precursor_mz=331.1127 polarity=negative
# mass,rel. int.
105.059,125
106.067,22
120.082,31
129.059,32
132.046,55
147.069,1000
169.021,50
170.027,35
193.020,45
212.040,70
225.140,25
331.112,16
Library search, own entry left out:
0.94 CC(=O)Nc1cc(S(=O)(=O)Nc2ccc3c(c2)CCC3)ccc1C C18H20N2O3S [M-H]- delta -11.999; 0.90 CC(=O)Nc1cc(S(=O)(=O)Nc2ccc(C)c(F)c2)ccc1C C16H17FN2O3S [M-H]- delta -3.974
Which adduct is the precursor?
[M-H]-
Give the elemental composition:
C17H20N2O3S
What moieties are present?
amide, aniline nitrogen, sulfonamide, benzene ring
Annotation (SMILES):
CC(=O)Nc1cc(S(=O)(=O)Nc2ccc(C)cc2C)ccc1C
What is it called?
N-{5-[(2,4-dimethylphenyl)sulfamoyl]-2-methylphenyl}acetamide
Instrument:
Bruker timsTOF Pro 2
Energy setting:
40 eV
Collision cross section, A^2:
178.7
